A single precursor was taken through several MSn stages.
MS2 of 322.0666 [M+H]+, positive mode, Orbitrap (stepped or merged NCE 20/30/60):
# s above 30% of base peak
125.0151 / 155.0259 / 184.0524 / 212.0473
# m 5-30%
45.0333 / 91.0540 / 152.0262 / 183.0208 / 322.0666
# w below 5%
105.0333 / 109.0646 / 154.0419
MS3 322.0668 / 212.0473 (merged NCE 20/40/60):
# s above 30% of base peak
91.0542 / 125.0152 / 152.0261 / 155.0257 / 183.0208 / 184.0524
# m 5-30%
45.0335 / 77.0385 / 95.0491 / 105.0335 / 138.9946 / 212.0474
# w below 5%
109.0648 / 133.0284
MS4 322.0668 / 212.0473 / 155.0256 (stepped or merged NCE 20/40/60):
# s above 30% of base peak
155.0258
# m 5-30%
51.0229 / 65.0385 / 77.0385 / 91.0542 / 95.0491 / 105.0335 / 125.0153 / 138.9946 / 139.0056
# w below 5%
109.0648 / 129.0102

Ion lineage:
C16H17ClNO2S+, minus C6H6S gives C10H11ClNO2+, minus C2H3NO gives C8H8ClO+
formula: C16H16ClNO2S
class: Amino acids, peptides, and analogues
smiles: COC(=O)C(c1ccccc1Cl)N1CCc2ccsc2C1
